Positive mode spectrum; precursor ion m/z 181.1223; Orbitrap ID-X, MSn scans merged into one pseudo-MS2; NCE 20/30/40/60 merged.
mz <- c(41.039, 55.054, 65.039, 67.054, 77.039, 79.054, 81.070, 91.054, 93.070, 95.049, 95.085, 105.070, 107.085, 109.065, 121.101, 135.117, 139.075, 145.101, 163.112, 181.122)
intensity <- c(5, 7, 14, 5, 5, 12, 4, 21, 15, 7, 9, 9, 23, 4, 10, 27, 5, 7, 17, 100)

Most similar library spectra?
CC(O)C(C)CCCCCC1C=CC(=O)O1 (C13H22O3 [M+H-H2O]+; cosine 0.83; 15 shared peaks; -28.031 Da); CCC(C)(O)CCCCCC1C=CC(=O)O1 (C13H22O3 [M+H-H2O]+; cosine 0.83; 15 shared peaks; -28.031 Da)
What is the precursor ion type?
[M+H]+
Neutral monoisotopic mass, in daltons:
180.1150
State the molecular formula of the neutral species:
C11H16O2
Compute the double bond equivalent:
4
Candidate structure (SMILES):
CC1(C)CCCC2(C)OC(=O)C=C12
Name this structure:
Dihydroactinidiolide
Occurrence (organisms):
Nicotiana tabacum, Vitis vinifera, Centipeda minima, Actinidia polygama and 2 more
